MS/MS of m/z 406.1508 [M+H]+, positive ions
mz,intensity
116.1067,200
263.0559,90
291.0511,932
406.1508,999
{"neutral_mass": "405.1431", "formula": "C18H23ClF3N3O2", "fragments": "291.0511 C12H11ClF3N2O+, 263.0559 C11H11ClF3N2+, 116.1067 C6H14NO+", "smiles": "COC1CCCN(C(=O)C2CCN(c3ncc(C(F)(F)F)cc3Cl)CC2)C1", "instrument": "Orbitrap ID-X", "collision_energy": "20% (normalized)"}
